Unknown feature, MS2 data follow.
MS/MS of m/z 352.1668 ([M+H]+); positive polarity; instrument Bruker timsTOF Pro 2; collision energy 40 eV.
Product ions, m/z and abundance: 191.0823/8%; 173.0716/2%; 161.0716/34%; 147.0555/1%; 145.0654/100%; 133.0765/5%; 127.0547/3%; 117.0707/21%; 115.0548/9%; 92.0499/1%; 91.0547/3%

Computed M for [M+H]+: 352.1668 - 1.0073 = 351.1595
Q: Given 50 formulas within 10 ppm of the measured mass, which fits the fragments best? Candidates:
C17H22FN3O4 +0.3 ppm, 100%
C20H21N3O3 +3.5 ppm, 100%
C15H22ClN7O +5.9 ppm, 100%
C17H25N3O3S -6.1 ppm, 100%
Fragment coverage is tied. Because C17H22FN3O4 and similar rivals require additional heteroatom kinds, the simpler C20H21N3O3 is chosen (+3.5 ppm; RDBE 12).
My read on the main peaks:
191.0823 C10H11N2O2+, loss of C10H11NO
161.0716 C9H9N2O+, loss of C11H13NO2
145.0654 C10H9O+, loss of C10H13N3O2
133.0765 C8H9N2+, loss of C12H13NO3
127.0547 C10H7+, loss of C10H15N3O3
117.0707 C9H9+, loss of C11H13N3O3
115.0548 C9H7+, loss of C11H15N3O3
Assign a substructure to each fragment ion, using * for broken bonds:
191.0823 *C(=O)c1cccnc1N1CCOCC1
161.0716 *c1cccnc1N1CCOCC1
145.0654 *C(C)c1cc2ccccc2o1
Structure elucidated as CC(NC(=O)c1cccnc1N1CCOCC1)c1cc2ccccc2o1; its formula is C20H21N3O3.
